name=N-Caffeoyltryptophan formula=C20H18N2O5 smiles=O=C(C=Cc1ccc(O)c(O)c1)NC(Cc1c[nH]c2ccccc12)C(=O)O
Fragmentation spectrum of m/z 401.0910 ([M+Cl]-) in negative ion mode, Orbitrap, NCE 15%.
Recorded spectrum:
ProductMz = 135.0447, 229.0611, 365.1140
Int. = 2, 16, 100
assignment = C8H7O2-, C12H9N2O3-, C20H17N2O5-
